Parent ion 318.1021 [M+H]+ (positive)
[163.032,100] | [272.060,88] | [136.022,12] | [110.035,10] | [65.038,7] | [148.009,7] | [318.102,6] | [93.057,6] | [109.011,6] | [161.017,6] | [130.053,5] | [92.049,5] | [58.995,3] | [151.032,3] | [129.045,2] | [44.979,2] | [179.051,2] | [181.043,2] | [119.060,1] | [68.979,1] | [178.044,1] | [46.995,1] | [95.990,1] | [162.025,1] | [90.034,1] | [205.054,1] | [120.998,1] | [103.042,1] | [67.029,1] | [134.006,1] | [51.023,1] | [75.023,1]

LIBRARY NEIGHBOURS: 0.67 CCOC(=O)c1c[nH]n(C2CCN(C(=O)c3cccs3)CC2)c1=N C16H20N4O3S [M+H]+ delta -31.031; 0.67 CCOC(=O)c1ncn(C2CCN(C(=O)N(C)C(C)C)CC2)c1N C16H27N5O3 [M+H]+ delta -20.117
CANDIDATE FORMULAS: C14H15N5O2S (+0.6 ppm), C10H18ClF2N3O4 (-1.8 ppm), C12H20N3O3PS (-4.7 ppm); 27 CHNOPSFCl formulas within 5 ppm
FORMULA: C14H15N5O2S
FRAGMENTS: 272.060 C12H10N5OS+; 163.032 C8H7N2S+; 161.017 C8H5N2S+; 148.009 C7H4N2S+; 110.035 C4H4N3O+
NEUTRAL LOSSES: C2H6O (ethanol) to 272.060
GROUPS: ester; thiophene; pyrazole; pyrimidine
SMILES: CCOC(=O)c1cnn(-c2ncnc3sc(C)c(C)c23)c1N
INSTRUMENT: Orbitrap ID-X, MSn scans merged into one pseudo-MS2
COLLISION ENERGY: NCE 20/30/40/60 merged
